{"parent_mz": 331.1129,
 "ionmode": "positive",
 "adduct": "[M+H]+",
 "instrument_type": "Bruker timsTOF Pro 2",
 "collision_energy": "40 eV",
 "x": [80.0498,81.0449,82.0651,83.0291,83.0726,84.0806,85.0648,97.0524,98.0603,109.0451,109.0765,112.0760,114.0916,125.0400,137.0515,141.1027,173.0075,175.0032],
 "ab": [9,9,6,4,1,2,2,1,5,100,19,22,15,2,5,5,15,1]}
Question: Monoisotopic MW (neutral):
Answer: 330.1050
Question: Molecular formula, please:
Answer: C14H19FN2O4S
Question: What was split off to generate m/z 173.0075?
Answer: C7H14N2O2
Question: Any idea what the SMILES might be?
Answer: C(OC)C1(C(N)=O)CCCN1S(=O)(=O)c1ccc(F)cc1C
